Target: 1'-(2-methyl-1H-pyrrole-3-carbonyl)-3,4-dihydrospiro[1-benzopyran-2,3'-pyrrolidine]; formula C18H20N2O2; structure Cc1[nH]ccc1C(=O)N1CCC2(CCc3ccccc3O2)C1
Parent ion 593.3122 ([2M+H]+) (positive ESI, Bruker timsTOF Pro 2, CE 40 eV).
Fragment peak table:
297.1599:100 190.1264:11 108.0439:7 216.1020:3
Ion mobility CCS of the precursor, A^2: 230.7
